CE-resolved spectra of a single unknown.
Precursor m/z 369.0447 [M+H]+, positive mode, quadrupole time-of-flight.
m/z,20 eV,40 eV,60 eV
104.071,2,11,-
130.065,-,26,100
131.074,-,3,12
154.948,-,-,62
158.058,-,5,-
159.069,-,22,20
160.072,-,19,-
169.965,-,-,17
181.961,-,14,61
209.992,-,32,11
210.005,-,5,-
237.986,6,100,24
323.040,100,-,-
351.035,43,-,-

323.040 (C14H16BrN2O2+) dominates at low energy and 130.065 (C9H8N+) at high energy.
Neutral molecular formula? C15H17BrN2O4. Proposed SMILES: CC(C(=O)O)N(C)C(=O)C1CCN(c2cccc(Br)c2)C1=O.
